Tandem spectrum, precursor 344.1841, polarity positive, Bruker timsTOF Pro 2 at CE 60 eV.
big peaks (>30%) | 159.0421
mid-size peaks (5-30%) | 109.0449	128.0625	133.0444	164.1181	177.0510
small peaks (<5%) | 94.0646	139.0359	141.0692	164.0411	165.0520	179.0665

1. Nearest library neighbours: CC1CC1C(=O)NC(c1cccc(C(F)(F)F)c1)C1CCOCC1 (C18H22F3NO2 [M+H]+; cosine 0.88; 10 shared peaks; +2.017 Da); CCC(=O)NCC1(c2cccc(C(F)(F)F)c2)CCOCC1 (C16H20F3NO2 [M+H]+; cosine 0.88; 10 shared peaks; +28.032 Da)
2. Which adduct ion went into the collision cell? [M+H]+
3. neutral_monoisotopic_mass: 343.1759
4. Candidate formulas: C15H26ClN5O2 (-2.0 ppm), C18H24F3NO2 (+2.7 ppm), C12H27ClFN5O3 (-5.3 ppm), C13H25N7O2S (-6.5 ppm), C13H31ClN3O3P (-6.8 ppm); 41 CHNOPSFCl formulas within 10 ppm
5. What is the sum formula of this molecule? C18H24F3NO2
6. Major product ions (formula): 177.0510 C11H7F2+, 164.1181 C11H16O+, 159.0421 C8H6F3+, 141.0692 C11H9+, 109.0449 C7H6F+
7. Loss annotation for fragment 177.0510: C7H18FNO2
8. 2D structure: c1(C2(CNC(=O)C(C)(C)C)CCOCC2)cccc(C(F)(F)F)c1
